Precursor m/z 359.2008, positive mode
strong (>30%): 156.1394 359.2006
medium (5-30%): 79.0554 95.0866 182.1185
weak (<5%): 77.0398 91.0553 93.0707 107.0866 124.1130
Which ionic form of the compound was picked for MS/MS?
[M+H]+
What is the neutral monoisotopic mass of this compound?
358.1926
Possible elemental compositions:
C17H30N2O4S (+2.5 ppm), C13H29F2N4O3P (-2.8 ppm), C15H32FO6P (+4.1 ppm); 54 CHNOPSFCl formulas within 10 ppm
Identify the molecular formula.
C17H30N2O4S
What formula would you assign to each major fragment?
182.1185 C10H16NO2+, 156.1394 C9H18NO+, 124.1130 C8H14N+, 107.0866 C8H11+, 95.0866 C7H11+, 91.0553 C7H7+, 79.0554 C6H7+
Top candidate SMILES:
COCC1(C2CCC2)CN(C(=O)NCCC2CCS(=O)(=O)CC2)C1
Instrument:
Bruker timsTOF Pro 2
Energy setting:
20/40/60 eV combined
Collision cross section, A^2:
182.4
